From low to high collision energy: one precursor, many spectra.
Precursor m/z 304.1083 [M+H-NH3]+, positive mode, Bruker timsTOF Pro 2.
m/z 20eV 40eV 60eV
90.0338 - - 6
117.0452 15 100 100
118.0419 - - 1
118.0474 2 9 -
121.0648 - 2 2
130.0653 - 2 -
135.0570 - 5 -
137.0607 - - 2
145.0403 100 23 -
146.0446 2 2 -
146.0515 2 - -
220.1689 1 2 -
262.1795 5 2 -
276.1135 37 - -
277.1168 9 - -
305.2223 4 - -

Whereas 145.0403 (C8H5N2O+) is the most intense fragment under gentle conditions, 117.0452 (C7H5N2+) prevails under harsh ones.
Q: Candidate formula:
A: C18H16N4O2
Q: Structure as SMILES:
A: NC(=O)C1Cc2ccccc2CN1C(=O)c1ccc2cc[nH]c2n1
